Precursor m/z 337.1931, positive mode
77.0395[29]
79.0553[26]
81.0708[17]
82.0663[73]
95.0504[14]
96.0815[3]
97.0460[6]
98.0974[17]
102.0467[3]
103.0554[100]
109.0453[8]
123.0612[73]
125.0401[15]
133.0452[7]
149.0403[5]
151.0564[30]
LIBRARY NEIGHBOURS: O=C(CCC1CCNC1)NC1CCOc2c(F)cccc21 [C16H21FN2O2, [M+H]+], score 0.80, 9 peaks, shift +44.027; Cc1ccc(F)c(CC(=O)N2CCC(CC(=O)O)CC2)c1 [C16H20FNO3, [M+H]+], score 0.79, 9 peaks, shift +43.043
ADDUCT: [M+H]+
FORMULA: C18H25FN2O3
FRAGMENTS: 151.0564 C9H8FO+, 133.0452 C9H6F+, 125.0401 C7H6FO+, 123.0612 C8H8F+, 109.0453 C7H6F+, 98.0974 C6H12N+, 82.0663 C5H8N+, 81.0708 C6H9+
GROUPS: urea; benzene ring; piperidine; aryl fluoride
SMILES: CCOC1(C)CCN(C(=O)NC2COc3ccc(F)cc3C2)CC1
INSTRUMENT: Bruker timsTOF Pro 2
COLLISION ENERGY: 60 eV
CCS: 182.9
